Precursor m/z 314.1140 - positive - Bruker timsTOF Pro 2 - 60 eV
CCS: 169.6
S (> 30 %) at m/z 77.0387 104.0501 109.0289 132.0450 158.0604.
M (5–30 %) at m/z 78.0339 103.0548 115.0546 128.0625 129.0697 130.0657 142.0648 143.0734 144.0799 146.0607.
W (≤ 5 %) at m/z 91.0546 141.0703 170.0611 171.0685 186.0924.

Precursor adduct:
[M+H]+
Composition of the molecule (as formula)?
C16H15N3O4
Inferred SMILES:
Cc1ccoc1C(=O)Nc1cccc(CN2C(=O)CNC2=O)c1
